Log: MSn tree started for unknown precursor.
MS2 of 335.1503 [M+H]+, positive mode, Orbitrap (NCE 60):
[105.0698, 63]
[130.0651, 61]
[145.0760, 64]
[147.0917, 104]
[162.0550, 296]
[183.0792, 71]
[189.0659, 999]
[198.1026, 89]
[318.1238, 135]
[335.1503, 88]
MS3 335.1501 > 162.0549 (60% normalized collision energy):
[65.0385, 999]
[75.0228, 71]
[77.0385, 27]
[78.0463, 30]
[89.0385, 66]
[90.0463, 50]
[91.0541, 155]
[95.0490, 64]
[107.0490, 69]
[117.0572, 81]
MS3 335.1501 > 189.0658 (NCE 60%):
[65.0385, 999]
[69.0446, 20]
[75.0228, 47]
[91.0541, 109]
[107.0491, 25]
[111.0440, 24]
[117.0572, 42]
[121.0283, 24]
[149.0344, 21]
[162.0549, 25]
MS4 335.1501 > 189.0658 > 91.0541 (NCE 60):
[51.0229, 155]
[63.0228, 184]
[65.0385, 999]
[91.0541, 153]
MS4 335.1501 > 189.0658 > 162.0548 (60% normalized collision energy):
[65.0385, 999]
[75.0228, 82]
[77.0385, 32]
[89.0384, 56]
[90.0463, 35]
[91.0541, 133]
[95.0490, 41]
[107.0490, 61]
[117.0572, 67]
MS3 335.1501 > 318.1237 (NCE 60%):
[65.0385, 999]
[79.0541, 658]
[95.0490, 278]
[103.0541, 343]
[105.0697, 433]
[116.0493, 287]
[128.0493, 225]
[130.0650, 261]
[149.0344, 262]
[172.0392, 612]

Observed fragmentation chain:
C19H19N4O2+ -(H3N)-> C19H16N3O2+
formula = C19H18N4O2
smiles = Cc1cc(C)cc(Nc2nccc(Nc3ccc(C(=O)O)cc3)n2)c1
